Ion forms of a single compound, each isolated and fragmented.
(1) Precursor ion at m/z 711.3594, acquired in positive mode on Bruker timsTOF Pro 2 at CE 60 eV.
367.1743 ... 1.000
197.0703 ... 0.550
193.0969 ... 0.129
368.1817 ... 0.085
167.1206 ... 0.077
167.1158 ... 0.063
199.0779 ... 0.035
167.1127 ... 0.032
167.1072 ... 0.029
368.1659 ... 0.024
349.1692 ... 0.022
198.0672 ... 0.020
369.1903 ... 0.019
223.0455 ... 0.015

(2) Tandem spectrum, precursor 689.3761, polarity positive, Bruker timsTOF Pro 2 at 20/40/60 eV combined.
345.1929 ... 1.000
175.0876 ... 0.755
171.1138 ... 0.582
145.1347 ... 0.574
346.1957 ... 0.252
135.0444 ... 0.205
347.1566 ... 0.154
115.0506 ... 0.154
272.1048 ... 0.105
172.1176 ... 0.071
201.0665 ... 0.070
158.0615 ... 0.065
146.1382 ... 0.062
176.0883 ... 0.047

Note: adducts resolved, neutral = 344.1851 from 711.3594 as [2M+Na]+; 344.1844 from 689.3761 as [2M+H]+.
- So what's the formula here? C18H24N4O3
- Give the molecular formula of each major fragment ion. from the [2M+Na]+ precursor, 367.1743 C18H24N4NaO3+, 167.1158 C7H16N2NaO+
- Tentative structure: CCC(C)NC(=O)CCNC(=O)NCc1cc(-c2ccccc2)no1
